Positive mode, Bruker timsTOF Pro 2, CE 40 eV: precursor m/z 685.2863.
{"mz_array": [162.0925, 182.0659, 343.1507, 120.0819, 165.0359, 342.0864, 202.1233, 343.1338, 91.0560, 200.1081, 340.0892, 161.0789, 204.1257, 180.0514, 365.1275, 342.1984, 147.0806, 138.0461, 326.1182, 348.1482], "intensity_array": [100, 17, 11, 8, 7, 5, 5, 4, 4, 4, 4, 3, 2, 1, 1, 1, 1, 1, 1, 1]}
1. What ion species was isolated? [2M+H]+
2. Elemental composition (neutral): C19H22N2O2S
3. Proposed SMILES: CC(=O)Nc1cccc(C(C)NC(=O)C2CC2c2ccc(C)s2)c1
4. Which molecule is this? N-[1-(3-acetamidophenyl)ethyl]-2-(5-methylthiophen-2-yl)cyclopropane-1-carboxamide
